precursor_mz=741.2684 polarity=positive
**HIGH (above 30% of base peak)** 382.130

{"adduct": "[2M+Na]+", "formula": "C19H22ClN3O2", "rdbe": "10", "instrument": "Bruker timsTOF Pro 2", "collision_energy": "40 eV", "ccs": "260.9"}
